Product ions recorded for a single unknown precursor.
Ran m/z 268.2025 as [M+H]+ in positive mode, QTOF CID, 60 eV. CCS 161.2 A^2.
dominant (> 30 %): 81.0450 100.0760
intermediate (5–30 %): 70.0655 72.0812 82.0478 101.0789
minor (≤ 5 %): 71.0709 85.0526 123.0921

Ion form [M+H]+; neutral M computed as 268.2025 - 1.0073 = 267.1952.
Note: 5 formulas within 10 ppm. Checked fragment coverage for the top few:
C7H25N9S -0.5 ppm, 52%
C14H25N3O2 +2.0 ppm, 93%
C9H26ClN7 +5.2 ppm, 5%
C7H22FN9O +7.8 ppm, 53%
The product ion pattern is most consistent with C14H25N3O2 (mass error +2.0 ppm, RDBE 4).
Product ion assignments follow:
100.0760 C5H10NO+, loss of C9H16N2O; methylene-morpholinium
81.0450 C4H5N2+, loss of C10H21NO2
72.0812 C4H10N+, loss of C10H16N2O2
70.0655 C4H8N+, loss of C10H18N2O2
Matched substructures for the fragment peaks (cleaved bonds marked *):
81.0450 *Cc1nccn1*
Conclusion: 3-(2-methoxyethyl)-4-{[1-(propan-2-yl)-1H-imidazol-2-yl]methyl}morpholine, C14H25N3O2, COCCC1COCCN1Cc1nccn1C(C)C.
